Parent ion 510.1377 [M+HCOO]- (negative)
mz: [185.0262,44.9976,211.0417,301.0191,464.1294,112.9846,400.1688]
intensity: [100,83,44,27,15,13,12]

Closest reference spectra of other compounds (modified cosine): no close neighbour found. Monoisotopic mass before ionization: 465.1392. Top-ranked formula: C21H27N3O5S2. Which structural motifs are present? sulfone, tertiary amine, benzene ring, pyridine, piperazine. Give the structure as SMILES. CCOc1ccc(S(=O)(=O)C2CS(=O)(=O)CC2N2CCN(c3ccccn3)CC2)cc1. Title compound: (3R,4S)-3-[(4-ethoxyphenyl)sulfonyl]-4-[4-(2-pyridyl)piperazino]tetrahydro-1H-1lambda~6~-thiophene-1,1-dione. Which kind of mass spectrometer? Orbitrap ID-X. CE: NCE 20%.
